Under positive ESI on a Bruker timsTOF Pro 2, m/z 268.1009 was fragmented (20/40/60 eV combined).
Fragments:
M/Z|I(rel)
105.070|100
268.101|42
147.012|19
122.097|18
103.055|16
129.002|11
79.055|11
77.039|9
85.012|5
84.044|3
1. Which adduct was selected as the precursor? [M+H]+
2. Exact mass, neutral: 267.0929
3. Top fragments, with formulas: 147.012 C5H7O3S+; 122.097 C8H12N+; 105.070 C8H9+
4. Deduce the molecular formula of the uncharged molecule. C13H17NO3S
5. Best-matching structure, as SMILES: O=C(NCCc1ccccc1)C1CCS(=O)(=O)C1
